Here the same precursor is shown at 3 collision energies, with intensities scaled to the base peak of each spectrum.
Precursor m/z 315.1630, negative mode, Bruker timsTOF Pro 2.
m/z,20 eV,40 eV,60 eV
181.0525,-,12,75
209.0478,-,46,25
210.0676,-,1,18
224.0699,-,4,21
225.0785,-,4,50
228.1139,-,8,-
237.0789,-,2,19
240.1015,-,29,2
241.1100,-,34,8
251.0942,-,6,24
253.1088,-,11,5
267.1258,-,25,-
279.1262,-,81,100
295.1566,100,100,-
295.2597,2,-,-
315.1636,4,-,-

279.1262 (C16H15N4O-) becomes the base peak at high energy, while 295.1566 (C17H19N4O-) holds that role at low energy.
How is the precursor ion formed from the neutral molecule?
[M-H]-
Empirical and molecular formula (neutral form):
C17H21FN4O
In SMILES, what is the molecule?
CC(C)c1cc(C(=O)Nc2c(F)cccc2N2CCCC2)n[nH]1
